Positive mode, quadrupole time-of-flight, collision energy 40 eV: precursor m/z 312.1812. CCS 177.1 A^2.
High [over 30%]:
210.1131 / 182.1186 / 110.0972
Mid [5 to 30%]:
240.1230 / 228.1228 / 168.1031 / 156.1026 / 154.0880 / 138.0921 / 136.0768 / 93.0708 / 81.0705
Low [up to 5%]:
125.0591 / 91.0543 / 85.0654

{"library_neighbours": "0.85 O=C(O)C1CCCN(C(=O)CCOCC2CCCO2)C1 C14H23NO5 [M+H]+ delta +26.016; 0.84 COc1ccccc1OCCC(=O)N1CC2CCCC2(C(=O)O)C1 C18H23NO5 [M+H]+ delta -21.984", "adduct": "[M+H]+", "formula": "C16H25NO5", "fragments": "210.1131 C11H16NO3+, 182.1186 C10H16NO2+, 110.0972 C7H12N+", "smiles": "O=C(CCOC1CCOCC1)N1CC2CCCC2(C(=O)O)C1"}
